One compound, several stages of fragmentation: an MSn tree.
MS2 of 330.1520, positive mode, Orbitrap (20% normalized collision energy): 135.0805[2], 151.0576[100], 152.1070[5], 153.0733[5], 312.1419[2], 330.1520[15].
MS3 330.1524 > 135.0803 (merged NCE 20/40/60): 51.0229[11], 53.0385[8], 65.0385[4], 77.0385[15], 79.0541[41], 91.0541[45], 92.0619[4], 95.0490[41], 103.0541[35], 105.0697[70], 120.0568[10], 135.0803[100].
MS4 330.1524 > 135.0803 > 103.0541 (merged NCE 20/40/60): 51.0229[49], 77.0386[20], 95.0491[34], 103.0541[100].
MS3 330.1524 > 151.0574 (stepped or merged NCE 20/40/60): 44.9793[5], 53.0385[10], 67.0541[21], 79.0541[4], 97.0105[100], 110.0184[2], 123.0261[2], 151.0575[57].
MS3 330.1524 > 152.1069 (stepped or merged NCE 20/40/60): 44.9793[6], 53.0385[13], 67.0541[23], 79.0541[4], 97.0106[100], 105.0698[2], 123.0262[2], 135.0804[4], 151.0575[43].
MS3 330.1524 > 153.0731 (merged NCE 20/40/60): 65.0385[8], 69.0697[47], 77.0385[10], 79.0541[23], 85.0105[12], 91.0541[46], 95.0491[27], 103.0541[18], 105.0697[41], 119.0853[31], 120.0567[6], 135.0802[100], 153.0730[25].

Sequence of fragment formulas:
C19H24NO2S+ -(C10H13NOS)-> C9H11O+ -(CH4O)-> C8H7+
C19H24NO2S+ -(C10H13NO2)-> C9H11S+
C19H24NO2S+ -(C10H10OS)-> C9H14NO+
C19H24NO2S+ -(C10H11NO2)-> C9H13S+
Give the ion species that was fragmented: [M+H]+
Neutral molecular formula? C19H23NO2S
Report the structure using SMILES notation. COc1cccc(CCNC(=O)C2(c3cccs3)CCCC2)c1
